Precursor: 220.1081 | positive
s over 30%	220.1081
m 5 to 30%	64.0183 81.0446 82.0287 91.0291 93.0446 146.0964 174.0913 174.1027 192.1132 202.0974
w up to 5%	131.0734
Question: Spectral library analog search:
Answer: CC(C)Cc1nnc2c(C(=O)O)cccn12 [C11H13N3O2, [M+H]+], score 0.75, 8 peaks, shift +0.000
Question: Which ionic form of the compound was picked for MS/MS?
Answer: [M+H]+
Question: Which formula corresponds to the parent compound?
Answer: C11H13N3O2
Question: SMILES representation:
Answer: Cc1ccc(C)n1-c1c(C(=O)O)cnn1C
Question: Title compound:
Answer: 5-(2,5-dimethyl-1H-pyrrol-1-yl)-1-methyl-1H-pyrazole-4-carboxylic acid
Question: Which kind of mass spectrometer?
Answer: Orbitrap ID-X
Question: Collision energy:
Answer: stepped or merged NCE 20/45/60
